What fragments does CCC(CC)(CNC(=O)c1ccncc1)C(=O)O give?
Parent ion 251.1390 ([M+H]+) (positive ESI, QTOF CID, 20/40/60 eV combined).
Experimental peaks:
79.042 <79>[C5H5N+]  107.037 <13>[C6H5NO+]  123.056 <3>[C6H7N2O+]  135.056 <65>[C7H7N2O+]  207.077 <2>[C10H11N2O3+]  233.129 <3>[C13H17N2O2+]  251.140 <100>[C13H19N2O3+]
Ion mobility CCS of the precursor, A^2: 164.7
